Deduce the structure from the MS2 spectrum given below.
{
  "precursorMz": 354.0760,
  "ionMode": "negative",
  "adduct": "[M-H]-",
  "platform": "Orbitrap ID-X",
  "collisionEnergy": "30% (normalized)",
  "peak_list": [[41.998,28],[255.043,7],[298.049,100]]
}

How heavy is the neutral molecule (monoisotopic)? 355.0836
Precursor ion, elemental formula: C17H13ClN5O2-
Identify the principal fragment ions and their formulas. 298.049 C14H9ClN5O-; 41.998 CNO-
What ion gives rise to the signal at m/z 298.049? C14H9ClN5O-
For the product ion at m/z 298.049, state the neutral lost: C3H4O
Informative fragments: 41.998 = cyanate
What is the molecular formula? C17H14ClN5O2
IHD? 13
Which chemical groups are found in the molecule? alcohol; benzene ring; pyridine; pyrimidine; aryl chloride
Connectivity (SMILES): O=c1c2cnc3nc(-c4ccc(Cl)cc4)nn3c2ccn1CCCO
